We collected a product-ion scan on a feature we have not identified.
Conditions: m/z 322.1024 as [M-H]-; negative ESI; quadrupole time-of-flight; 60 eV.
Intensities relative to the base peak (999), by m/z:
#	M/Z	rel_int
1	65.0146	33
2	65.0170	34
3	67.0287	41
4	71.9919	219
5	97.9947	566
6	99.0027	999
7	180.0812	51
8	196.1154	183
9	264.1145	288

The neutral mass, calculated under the [M-H]- assumption, is 322.1024 + 1.0073 = 323.1097 Da.
Taking C18H17N3OS from the 53 candidates at 10 ppm (+1.4 ppm error, RDBE 12).
Which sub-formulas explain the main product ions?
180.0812 C13H10N-, loss of C5H6N2OS
99.0027 C3H3N2S-, loss of C15H13NO
97.9947 C3H2N2S-, loss of C15H14NO
Possible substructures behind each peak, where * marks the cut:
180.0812 *c1c2c(nc3ccccc13)CCC(*)C2
99.0027 *Nc1nccs1
97.9947 *Nc1nccs1
Spectrum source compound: CC1CCc2nc3ccccc3c(C(=O)Nc3nccs3)c2C1, C18H17N3OS.
Stereo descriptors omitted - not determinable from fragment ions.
